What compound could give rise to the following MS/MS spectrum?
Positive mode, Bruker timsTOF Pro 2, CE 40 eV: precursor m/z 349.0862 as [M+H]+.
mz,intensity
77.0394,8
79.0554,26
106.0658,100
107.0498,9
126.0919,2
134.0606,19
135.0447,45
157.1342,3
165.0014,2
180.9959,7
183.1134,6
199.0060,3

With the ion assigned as [M+H]+, the free molecule has mass 349.0862 - 1.0073 = 348.0789.
Elemental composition C16H16N2O5S (+2.7 ppm, RDBE 10), picked from 112 formulas within 10 ppm.
Fragment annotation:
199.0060 C8H7O4S+, loss of C8H10N2O
180.9959 C8H5O3S+, loss of C8H12N2O2
135.0447 C8H7O2+, loss of C8H10N2O3S
134.0606 C8H8NO+, loss of C8H9NO4S
107.0498 C7H7O+, loss of C9H10N2O4S
106.0658 C7H8N+, loss of C9H9NO5S
79.0554 C6H7+, loss of C10H10N2O5S
77.0394 C6H5+, loss of C10H12N2O5S; phenyl
Fragment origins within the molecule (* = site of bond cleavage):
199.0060 *S(=O)(=O)c1cccc(C(=O)O)c1C
180.9959 *C(=O)c1cccc(S(*)(=O)=O)c1C
135.0447 *c1cccc(C(=O)O)c1C
134.0606 *C(C(N)=O)c1ccccc1
Which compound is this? 3-{[carbamoyl(phenyl)methyl]sulfamoyl}-2-methylbenzoic acid, C16H16N2O5S, SMILES Cc1c(C(=O)O)cccc1S(=O)(=O)NC(C(N)=O)c1ccccc1.
